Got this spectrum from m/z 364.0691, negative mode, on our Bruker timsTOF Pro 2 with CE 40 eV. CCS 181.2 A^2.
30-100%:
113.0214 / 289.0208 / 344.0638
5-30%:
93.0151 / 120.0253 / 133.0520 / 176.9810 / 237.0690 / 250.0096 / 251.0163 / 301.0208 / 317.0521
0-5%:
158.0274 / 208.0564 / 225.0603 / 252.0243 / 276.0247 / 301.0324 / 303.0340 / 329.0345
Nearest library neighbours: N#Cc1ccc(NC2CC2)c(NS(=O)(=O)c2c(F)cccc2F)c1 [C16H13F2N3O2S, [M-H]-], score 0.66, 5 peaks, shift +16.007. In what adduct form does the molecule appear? [M-H]-. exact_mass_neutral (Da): 365.0758. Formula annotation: C15H13F2N5O2S. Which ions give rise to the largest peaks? 344.0638 C15H11FN5O2S-; 113.0214 C6H3F2-; 93.0151 C6H2F-. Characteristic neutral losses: FH (hydrogen fluoride) to 344.0638. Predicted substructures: sulfonamide, benzene ring, pyrazole, aryl fluoride. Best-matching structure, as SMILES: Cc1ccc(-n2nc(C)cc2NS(=O)(=O)c2ccc(F)cc2F)nn1.
